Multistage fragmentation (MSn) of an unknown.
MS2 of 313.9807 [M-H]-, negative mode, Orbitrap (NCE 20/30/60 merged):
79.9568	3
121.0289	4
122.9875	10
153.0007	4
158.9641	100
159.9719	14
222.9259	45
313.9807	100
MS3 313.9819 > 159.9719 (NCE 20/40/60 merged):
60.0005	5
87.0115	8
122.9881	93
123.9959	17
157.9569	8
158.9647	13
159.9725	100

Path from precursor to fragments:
C13H10Cl2NO2S- -(C7H6O2S)-> C6H4Cl2N-
formula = C13H11Cl2NO2S
smiles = O=S(=O)(Cc1ccccc1)Nc1ccc(Cl)cc1Cl
